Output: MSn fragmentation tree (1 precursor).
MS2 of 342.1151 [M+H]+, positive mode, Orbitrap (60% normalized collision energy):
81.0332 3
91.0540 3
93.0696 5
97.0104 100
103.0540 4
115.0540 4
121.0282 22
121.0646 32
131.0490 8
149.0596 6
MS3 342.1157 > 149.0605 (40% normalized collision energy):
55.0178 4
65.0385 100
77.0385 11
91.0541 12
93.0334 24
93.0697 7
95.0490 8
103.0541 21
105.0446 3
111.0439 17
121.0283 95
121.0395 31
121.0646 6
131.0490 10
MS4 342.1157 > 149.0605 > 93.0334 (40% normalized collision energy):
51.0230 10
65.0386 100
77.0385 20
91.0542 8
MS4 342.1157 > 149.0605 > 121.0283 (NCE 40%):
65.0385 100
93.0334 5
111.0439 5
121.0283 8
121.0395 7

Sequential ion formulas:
C19H20NO3S+ -(C10H11NOS)-> C9H9O2+ -(C3H4O)-> C6H5O+
C19H20NO3S+ -(C10H11NOS)-> C9H9O2+ -(C2H4)-> C7H5O2+
FORMULA	C19H19NO3S
SMILES	N(Cc1ccoc1)(Cc1cccs1)C(=O)c1ccccc1OCC
